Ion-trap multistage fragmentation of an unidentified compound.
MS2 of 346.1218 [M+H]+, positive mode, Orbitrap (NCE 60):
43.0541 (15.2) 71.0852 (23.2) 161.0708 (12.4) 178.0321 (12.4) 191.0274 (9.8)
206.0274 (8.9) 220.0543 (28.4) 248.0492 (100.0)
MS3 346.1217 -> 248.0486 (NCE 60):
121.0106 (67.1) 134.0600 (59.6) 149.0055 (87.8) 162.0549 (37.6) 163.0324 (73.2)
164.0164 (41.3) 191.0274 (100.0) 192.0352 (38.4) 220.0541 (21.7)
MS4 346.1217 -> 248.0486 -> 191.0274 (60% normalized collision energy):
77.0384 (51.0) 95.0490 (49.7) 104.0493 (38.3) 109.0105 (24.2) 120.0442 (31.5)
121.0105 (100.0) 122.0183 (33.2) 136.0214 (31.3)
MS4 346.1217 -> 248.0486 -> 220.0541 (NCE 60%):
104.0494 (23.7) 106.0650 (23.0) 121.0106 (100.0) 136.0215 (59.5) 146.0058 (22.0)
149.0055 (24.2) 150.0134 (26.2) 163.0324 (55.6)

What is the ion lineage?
C17H20N3O3S+ -(C6H10O)-> C11H10N3O2S+ -(C2H3NO)-> C9H7N2OS+
C17H20N3O3S+ -(C6H10O)-> C11H10N3O2S+ -(CO)-> C10H10N3OS+
Q: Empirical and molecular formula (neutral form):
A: C17H19N3O3S
Q: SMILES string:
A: CCC(CC)C(=O)Nc1nc(-c2ccc3c(c2)NC(=O)CO3)cs1
